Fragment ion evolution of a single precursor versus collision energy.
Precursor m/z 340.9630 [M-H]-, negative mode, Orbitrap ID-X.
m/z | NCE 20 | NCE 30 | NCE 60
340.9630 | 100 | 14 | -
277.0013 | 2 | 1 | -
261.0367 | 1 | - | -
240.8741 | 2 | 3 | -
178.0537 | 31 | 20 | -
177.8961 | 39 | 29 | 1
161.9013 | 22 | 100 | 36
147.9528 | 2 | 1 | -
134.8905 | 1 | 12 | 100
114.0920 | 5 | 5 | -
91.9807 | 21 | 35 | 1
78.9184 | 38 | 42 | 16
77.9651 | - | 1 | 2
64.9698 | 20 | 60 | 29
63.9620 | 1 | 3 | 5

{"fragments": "178.0537 C6H12NO3S-; 161.9013 C3HBrNS-; 91.9807 CH2NO2S-; 78.9184 Br-; 64.9698 HO2S-", "formula": "C9H15BrN2O3S2", "smiles": "CC(C)CC(O)CNS(=O)(=O)c1sncc1Br"}
